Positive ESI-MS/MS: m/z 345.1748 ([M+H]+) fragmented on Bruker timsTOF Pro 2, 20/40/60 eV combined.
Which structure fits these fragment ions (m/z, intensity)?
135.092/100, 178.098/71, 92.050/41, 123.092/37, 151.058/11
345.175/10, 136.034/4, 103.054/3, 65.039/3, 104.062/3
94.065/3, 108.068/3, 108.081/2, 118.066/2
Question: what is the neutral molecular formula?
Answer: C18H24N4OS
Question: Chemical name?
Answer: 3-{[2-(dimethylamino)pyridin-3-yl]methyl}-1-[2-(methylsulfanyl)-1-phenylethyl]urea
Question: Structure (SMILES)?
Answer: CSCC(NC(=O)NCc1cccnc1N(C)C)c1ccccc1
